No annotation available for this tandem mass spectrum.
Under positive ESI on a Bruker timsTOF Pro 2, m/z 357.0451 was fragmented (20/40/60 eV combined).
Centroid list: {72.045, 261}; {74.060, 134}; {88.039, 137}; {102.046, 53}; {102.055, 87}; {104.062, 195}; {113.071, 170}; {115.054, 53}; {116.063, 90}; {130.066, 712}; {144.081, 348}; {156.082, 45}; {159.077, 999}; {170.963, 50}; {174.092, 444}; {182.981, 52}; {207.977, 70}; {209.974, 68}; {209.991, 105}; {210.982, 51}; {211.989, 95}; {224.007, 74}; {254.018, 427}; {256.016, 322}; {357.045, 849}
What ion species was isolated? [M+H]+
What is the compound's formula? C14H17BrN2O4
Translate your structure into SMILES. N1(CC(=O)NCC(=O)O)CCOC(c2ccccc2Br)C1
Identify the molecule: 2-{2-[2-(2-bromophenyl)morpholin-4-yl]acetamido}acetic acid
